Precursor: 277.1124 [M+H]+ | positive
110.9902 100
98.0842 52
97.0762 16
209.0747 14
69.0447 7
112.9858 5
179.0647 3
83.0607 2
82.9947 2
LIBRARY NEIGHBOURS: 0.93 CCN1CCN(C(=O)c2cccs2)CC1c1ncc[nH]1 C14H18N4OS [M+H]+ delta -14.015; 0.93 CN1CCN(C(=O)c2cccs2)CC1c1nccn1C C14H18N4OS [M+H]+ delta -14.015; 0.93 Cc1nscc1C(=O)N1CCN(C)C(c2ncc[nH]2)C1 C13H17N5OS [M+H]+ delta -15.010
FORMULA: C13H16N4OS
SMILES: CN1CCN(C(=O)c2cccs2)CC1c1ncc[nH]1
INSTRUMENT: Bruker timsTOF Pro 2
COLLISION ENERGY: 40 eV
CCS: 158.7
